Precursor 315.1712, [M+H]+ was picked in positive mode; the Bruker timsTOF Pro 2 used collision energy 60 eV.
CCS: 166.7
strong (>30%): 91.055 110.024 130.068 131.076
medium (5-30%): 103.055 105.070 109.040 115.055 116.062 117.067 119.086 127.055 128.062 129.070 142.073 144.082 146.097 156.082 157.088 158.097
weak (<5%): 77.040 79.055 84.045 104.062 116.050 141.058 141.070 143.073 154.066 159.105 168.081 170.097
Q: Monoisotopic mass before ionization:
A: 314.1630
Q: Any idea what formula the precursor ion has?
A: C18H23N2O3+
Q: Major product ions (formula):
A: 144.082 C10H10N+; 129.070 C10H9+; 128.062 C10H8+; 119.086 C9H11+; 116.062 C9H8+; 115.055 C9H7+; 110.024 C5H4NO2+; 91.055 C7H7+
Q: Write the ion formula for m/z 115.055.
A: C9H7+
Q: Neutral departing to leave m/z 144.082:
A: C8H13NO3
Q: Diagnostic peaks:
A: 91.055 = benzyl/tropylium
Q: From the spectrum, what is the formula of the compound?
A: C18H22N2O3
Q: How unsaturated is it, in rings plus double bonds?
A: 9
Q: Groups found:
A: amide, benzene ring, morpholine
Q: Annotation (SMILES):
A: Cc1ccc(C)c(C2CN(C(=O)c3cc(C)on3)C(C)CO2)c1
Q: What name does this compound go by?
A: 2-(2,5-dimethylphenyl)-5-methyl-4-(5-methyl-1,2-oxazole-3-carbonyl)morpholine
